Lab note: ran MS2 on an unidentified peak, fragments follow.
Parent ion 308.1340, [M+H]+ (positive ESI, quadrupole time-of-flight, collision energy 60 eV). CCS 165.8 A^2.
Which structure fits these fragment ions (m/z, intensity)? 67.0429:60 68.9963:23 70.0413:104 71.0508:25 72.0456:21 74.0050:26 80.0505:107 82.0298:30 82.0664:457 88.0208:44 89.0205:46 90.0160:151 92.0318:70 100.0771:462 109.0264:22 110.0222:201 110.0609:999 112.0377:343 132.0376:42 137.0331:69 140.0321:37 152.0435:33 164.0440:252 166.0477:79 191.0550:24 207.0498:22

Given [M+H]+, one obtains M = 308.1340 - 1.0073 = 307.1267 Da.
Elemental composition C11H16F3N5O2 (+3.6 ppm, RDBE 5), picked from 27 formulas within 10 ppm.
What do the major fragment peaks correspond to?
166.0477 C6H7F3NO+, loss of C5H10N4O
164.0440 C5H5F3N3+, loss of C6H12N2O2
112.0377 C3H5F3N+, loss of C8H12N4O2
110.0222 C3H3F3N+, loss of C8H14N4O2
100.0771 C5H10NO+, loss of C6H7F3N4O
92.0318 C3H4F2N+, loss of C8H13FN4O2
90.0160 C3H2F2N+, loss of C8H15FN4O2
82.0664 C5H8N+, loss of C6H9F3N4O2
70.0413 C2H4N3+, loss of C9H13F3N2O2
Interpreted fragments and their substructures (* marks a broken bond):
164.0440 *CC(n1cncn1)C(F)(F)F
112.0377 *NCC(*)C(F)(F)F
110.0222 *NCC(*)C(F)(F)F
100.0771 *C1(O)CCCNC1
Output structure O=C(NCC(n1cncn1)C(F)(F)F)C1(O)CCCNC1, formula C11H16F3N5O2.
